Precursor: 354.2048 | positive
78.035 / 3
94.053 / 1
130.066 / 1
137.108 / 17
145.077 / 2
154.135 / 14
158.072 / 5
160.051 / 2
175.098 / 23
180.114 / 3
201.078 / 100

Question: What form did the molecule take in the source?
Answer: [M+H]+
Question: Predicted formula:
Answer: C18H23N7O
Question: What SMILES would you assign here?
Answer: Cc1cc(NC(=O)NCCc2c(C)nn(C)c2C)n(-c2ccccn2)n1
Question: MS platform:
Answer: Bruker timsTOF Pro 2
Question: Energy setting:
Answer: 40 eV
Question: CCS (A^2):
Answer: 182.9
